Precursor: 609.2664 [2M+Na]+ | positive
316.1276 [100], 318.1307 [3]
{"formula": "C14H19N3O4", "fragments": "316.1276 C14H19N3NaO4+", "instrument": "Bruker timsTOF Pro 2", "collision_energy": "20 eV", "ccs": "241.8"}
